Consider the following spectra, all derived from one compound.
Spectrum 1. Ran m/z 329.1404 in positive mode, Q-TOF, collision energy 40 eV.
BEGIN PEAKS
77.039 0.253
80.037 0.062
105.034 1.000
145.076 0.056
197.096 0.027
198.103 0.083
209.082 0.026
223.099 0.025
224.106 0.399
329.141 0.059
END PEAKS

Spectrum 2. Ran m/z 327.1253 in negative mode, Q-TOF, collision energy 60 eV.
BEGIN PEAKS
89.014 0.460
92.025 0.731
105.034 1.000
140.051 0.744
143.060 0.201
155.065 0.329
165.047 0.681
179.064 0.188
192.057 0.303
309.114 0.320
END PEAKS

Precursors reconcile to 328.1331 from 329.1404 as [M+H]+; 328.1326 from 327.1253 as [M-H]-.
formula	C20H16N4O
fragments	from the [M+H]+ precursor, 105.034 C7H5O+; 77.039 C6H5+
smiles	c1(C)ccc(-c2nc3ncccn3c2NC(=O)c2ccccc2)cc1
